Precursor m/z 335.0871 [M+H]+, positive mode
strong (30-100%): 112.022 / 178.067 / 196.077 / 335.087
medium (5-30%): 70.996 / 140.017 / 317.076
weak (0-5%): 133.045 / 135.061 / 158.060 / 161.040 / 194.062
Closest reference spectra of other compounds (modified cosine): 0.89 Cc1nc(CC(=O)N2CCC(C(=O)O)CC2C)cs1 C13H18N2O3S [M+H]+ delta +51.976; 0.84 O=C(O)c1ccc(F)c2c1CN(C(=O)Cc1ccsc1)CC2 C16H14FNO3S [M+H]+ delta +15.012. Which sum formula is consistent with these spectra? C16H15FN2O3S. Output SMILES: c1(CC(=O)N2CCc3c(F)ccc(C(=O)O)c3C2)csc(C)n1. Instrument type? Bruker timsTOF Pro 2. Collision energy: stepped 20/40/60 eV. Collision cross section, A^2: 176.5.
